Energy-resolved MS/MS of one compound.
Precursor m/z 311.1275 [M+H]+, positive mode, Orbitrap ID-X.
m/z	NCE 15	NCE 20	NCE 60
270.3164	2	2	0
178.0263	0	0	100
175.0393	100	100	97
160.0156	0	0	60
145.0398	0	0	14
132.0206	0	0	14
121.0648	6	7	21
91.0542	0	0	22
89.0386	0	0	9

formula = C19H18O4
class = Benzenoids > Benzene and substituted derivatives > Butyrophenones
smiles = COc1c(C(=O)CC(OC)c2ccccc2)ccc2occc12
name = Ovalitenin B
main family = Fabaceae
